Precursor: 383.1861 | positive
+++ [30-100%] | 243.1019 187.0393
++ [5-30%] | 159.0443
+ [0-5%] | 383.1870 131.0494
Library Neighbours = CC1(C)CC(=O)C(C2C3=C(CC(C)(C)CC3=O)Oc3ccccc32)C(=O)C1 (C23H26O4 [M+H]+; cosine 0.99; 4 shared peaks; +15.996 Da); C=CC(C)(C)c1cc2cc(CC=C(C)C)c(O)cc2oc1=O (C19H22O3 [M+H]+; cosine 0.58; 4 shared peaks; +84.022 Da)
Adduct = [M+H]+
Formula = C23H26O5
Precursor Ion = C23H27O5+
Fragments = 243.1019 C15H15O3+, 187.0393 C11H7O3+, 159.0443 C10H7O2+
Smiles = C1(=O)CC(C)(C)CC2=C1C(c1ccc(O)cc1O)C1=C(CC(C)(C)CC1=O)O2
Instrument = Orbitrap ID-X
Collision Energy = NCE 15/20/30/60 merged
